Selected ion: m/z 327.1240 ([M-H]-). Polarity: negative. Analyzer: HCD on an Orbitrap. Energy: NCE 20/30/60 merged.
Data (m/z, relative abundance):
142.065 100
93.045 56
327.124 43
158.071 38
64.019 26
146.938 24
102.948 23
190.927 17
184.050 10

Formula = C20H16N4O
Rdbe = 15
Smiles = Cc1c(C(=O)Nc2ccc3ccccc3c2)cnn1-c1ccccn1
Name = 5-methyl-N-(2-naphthyl)-1-(2-pyridinyl)-1H-pyrazole-4-carboxamide
